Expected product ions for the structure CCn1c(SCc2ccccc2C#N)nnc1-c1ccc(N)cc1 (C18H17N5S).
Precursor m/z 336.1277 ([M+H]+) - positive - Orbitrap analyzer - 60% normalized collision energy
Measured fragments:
95.0604[15.3]
116.0493[9.0]
118.0525[6.0]
119.0603[12.3]
192.0463[62.6]
219.0700[100.0]
220.0777[3.5]
